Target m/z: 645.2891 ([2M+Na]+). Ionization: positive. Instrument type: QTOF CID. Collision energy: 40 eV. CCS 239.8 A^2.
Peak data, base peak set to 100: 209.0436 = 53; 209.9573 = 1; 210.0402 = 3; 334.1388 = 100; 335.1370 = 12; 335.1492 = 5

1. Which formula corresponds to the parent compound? C15H17N7O
2. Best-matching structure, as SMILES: CN(Cc1cnn(C)c1)C(=O)Nc1ccc(-n2cccn2)nc1
